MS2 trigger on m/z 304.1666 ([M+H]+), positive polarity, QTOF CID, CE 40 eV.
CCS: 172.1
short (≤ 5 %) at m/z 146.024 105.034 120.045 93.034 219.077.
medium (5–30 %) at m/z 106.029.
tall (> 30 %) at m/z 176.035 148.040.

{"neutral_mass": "303.1583", "formula": "C16H21N3O3", "fragments": "176.035 C9H6NO3+, 148.040 C8H6NO2+, 146.024 C8H4NO2+, 106.029 C6H4NO+, 105.034 C7H5O+", "groups": "amide, lactam, tertiary amine, benzene ring, piperazine", "smiles": "CCC1CN(C)CCN1C(=O)c1cccc2c1OCC(=O)N2"}
